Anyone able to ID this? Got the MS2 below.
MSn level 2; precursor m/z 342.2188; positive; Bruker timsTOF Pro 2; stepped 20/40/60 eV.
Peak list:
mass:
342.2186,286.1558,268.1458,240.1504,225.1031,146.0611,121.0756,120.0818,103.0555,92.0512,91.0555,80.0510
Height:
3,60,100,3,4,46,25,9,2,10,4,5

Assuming [M+H]+, subtracting the adduct gives 342.2188 - 1.0073 = 341.2115 Da for the neutral.
Of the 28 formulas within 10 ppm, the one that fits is C20H27N3O2 (+3.5 ppm, RDBE 9).
So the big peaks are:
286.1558 C16H20N3O2+, loss of butene (C4H8)
268.1458 C16H18N3O+, loss of C4H10O
146.0611 C9H8NO+, loss of C11H20N2O
121.0756 C7H9N2+, loss of C13H19NO2
92.0512 C6H6N+, loss of C14H22N2O2
Output: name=1-({3-[(tert-butoxy)methyl]phenyl}methyl)-3-methyl-3-[(pyridin-4-yl)methyl]urea; formula=C20H27N3O2; smiles=CN(Cc1ccncc1)C(=O)NCc1cccc(COC(C)(C)C)c1
